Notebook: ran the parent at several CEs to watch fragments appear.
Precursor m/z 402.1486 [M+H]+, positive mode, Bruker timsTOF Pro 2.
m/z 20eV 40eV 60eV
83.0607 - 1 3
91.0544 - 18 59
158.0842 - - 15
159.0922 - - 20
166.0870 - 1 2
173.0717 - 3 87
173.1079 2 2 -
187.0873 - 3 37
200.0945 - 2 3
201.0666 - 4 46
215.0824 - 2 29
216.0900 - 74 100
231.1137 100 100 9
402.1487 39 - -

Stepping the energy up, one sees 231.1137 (C13H15N2O2+) lose its lead to 216.0900 (C12H12N2O2+).
Q: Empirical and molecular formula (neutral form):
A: C20H23N3O4S
Q: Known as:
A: N-[(3,5-dimethoxyphenyl)(1-methyl-1H-imidazol-2-yl)methyl]-1-phenylmethanesulfonamide
Q: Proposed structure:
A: COc1cc(OC)cc(C(NS(=O)(=O)Cc2ccccc2)c2nccn2C)c1
